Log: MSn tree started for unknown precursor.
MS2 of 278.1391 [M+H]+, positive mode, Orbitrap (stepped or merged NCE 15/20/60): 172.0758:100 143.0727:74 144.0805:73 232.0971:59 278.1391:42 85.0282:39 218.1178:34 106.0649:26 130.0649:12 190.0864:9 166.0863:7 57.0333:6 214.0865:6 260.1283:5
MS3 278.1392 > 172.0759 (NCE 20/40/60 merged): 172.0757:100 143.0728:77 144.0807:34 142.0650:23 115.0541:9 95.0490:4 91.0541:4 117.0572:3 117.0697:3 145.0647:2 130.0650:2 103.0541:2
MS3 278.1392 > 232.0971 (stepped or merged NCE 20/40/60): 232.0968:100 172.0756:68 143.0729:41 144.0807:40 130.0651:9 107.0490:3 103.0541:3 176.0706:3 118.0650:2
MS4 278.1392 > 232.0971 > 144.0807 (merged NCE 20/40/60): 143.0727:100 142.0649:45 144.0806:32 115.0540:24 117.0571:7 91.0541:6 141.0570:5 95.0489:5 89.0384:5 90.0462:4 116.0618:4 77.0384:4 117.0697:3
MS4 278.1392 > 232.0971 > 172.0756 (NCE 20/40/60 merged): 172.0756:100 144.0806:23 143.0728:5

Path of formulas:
C15H20NO4+ -(C4H10O3)-> C11H10NO+
C15H20NO4+ -(C2H6O)-> C13H14NO3+ -(C3H4O3)-> C10H10N+
C15H20NO4+ -(C2H6O)-> C13H14NO3+ -(C2H4O2)-> C11H10NO+
formula: C15H19NO4
smiles: O=C(Nc1ccc(CCC(=O)O)cc1)C1CC1OCC
